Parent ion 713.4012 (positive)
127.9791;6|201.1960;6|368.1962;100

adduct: [2M+Na]+
formula: C19H27N3O3
smiles: CNC(=O)c1cccc(CCNC(=O)NC2CCOC(C3CC3)C2)c1
instrument: Bruker timsTOF Pro 2
collision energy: 20 eV
ccs: 260.7
